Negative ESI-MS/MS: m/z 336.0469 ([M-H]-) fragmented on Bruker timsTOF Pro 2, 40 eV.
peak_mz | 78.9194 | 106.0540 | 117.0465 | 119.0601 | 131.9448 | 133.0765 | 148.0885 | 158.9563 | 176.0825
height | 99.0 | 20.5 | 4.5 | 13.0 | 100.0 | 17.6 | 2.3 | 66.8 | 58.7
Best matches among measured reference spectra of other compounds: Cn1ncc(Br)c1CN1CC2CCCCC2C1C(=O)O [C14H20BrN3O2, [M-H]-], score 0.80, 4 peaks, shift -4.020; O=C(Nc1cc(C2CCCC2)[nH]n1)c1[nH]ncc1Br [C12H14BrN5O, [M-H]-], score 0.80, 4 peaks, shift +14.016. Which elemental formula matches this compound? C13H16BrN5O. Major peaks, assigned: 176.0825 C9H10N3O-; 158.9563 C4H4BrN2-; 133.0765 C8H9N2-; 106.0540 C6H6N2-; 78.9194 Br-. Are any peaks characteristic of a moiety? 78.9194 = bromide. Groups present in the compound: amide, piperidine, imidazole, pyrazole, aryl bromide. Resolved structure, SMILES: Cn1ncc(Br)c1C(=O)N1CCCCC1c1ncc[nH]1. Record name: 1-(4-bromo-1-methyl-1H-pyrazole-5-carbonyl)-2-(1H-imidazol-2-yl)piperidine.
